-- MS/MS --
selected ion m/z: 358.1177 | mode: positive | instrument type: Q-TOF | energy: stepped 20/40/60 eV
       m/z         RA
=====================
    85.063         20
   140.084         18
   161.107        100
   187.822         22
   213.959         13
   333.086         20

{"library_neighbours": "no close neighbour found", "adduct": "[M+H]+", "formula": "C16H15F4N3O2", "fragments": "85.063 C5H9O+", "rdbe": "9", "smiles": "CC(=O)NC1CCC(C(F)(F)F)N(C(=O)c2ccc(F)c(C#N)c2)C1"}
